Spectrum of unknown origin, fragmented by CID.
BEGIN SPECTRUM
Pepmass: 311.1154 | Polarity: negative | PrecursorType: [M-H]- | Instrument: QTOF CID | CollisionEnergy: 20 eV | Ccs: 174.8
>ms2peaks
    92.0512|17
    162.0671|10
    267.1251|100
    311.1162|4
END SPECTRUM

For [M-H]- the neutral molecule weighs 311.1154 + 1.0073 = 312.1227.
Filtering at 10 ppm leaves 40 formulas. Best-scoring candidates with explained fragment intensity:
C16H16N4O3 +1.4 ppm, 100%
C13H17FN4O4 -2.3 ppm, 100%
C14H21N2O4P -3.9 ppm, 100%
Tied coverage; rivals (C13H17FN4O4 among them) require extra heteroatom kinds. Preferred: C16H16N4O3, +1.4 ppm, RDBE 11.
Fragment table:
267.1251 C15H15N4O-, loss of carbon dioxide (CO2)
162.0671 C8H8N3O-, loss of C8H7NO2
92.0512 C6H6N-, loss of C10H9N3O3
Candidate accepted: O=C(NC(Cc1ccncc1)C(=O)O)c1ccnc(C2CC2)n1, C16H16N4O3.
